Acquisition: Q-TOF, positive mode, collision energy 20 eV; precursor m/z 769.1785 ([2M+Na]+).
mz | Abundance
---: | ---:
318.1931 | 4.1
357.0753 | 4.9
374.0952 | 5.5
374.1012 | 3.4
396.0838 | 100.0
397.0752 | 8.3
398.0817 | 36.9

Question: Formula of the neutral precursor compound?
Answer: C17H16ClN5O3
